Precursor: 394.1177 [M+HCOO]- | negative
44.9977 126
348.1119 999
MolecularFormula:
C17H20ClN3O3
Annotated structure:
c1nn(CCOC)cc1C1OCCC1NC(=O)c1ccc(Cl)cc1
Instrument:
Orbitrap ID-X
Which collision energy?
15% (normalized)
